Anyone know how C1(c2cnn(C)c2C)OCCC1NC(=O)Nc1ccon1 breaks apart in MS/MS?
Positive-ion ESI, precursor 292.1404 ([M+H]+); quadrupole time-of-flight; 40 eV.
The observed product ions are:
n	m/z	intensidad	asignación
1	97.0763	31	C5H9N2+
2	109.0763	100	C6H9N2+
3	111.0193	54	C4H3N2O2+
4	135.0916	34	C8H11N2+
5	147.0906	49	C9H11N2+
6	164.1185	33	C9H14N3+
7	190.0975	61	C10H12N3O+
8	208.1085	35	C10H14N3O2+
CCS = 167.9
